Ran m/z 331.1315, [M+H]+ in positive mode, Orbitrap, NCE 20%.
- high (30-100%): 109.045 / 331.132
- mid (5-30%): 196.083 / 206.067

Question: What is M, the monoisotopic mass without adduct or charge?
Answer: 330.1241
Question: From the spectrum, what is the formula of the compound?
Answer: C15H15FN6O2
Question: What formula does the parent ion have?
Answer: C15H16FN6O2+
Question: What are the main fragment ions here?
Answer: 206.067 C8H8N5O2+, 109.045 C7H6F+
Question: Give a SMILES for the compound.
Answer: CCn1nnc2c(=O)n(CC(=O)NCc3ccc(F)cc3)cnc21
